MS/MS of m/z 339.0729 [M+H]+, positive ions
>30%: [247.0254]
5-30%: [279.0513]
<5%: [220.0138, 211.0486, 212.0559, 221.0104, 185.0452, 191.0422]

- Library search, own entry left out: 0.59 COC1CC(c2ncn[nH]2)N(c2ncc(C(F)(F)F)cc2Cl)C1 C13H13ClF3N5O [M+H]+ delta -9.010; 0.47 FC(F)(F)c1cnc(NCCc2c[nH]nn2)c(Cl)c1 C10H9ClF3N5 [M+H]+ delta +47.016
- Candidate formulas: C13H11FN4O6 (-1.9 ppm), C9H7F5N8O (-2.0 ppm), C13H14ClF3N2O3 (+3.3 ppm), C13H20ClO6P (-8.8 ppm), C10H16Cl2F4N4 (-9.4 ppm); 110 CHNOPSFCl formulas within 10 ppm
- Elemental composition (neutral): C13H14ClF3N2O3
- Which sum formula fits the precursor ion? C13H15ClF3N2O3+
- Structural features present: ester, methoxy, pyridine, pyrrolidine, trifluoromethyl, aryl chloride
- Structure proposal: COC(=O)C1CC(OC)CN1c1ncc(C(F)(F)F)cc1Cl
- Compound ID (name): methyl 1-[3-chloro-5-(trifluoromethyl)pyridin-2-yl]-4-methoxypyrrolidine-2-carboxylate
- Which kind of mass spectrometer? Bruker timsTOF Pro 2
- Which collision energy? 40 eV
- CCS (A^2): 167.0
